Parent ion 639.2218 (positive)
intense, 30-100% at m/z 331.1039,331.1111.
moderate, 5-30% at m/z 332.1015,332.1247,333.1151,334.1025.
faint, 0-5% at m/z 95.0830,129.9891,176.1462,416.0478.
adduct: [2M+Na]+
formula: C18H16N2O3
smiles: COc1ccc(NC(=O)COc2cccc3ccccc23)cn1
instrument: Bruker timsTOF Pro 2
collision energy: 40 eV
ccs: 248.4
